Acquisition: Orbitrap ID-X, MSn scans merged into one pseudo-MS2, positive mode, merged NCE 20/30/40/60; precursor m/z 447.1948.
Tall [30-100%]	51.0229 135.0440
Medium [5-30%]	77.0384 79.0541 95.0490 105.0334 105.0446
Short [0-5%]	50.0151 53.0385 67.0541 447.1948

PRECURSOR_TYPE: [M+H]+. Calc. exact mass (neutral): 446.1875. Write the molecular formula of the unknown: C23H30N2O5S. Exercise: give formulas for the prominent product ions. 135.0440 C8H7O2+, 105.0334 C7H5O+, 95.0490 C6H7O+, 77.0384 C6H5+, 51.0229 C4H3+. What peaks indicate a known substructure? 135.0440 = methylenedioxybenzyl or methoxybenzoyl, 77.0384 = phenyl. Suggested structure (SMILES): CCCCOc1ccc(S(=O)(=O)N2CCN(Cc3ccc4c(c3)OCO4)CC2)cc1C.
